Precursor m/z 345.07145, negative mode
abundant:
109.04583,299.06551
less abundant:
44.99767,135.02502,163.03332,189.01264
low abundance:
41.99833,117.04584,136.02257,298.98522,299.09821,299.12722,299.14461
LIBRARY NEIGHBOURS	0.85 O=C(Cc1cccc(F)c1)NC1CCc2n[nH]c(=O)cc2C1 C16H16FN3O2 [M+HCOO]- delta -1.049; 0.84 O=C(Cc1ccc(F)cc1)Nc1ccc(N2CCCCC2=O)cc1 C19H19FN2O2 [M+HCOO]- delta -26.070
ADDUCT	[M+HCOO]-
FORMULA	C16H13FN2OS
NEUTRAL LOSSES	CH2O2 (formic acid from the adduct) to 299.06551
SMILES	Cc1nc2ccc(NC(=O)Cc3ccc(F)cc3)cc2s1
INSTRUMENT	Orbitrap ID-X, MSn scans merged into one pseudo-MS2
COLLISION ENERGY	merged NCE 15/20/40/60
